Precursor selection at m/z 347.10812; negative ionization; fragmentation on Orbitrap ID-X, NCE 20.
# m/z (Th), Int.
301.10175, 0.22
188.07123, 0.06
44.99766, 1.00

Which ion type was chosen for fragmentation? [M+HCOO]-. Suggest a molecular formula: C16H18N2O2S. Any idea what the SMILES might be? O=C(NCc1cccs1)NCC1(O)CCc2ccccc21.
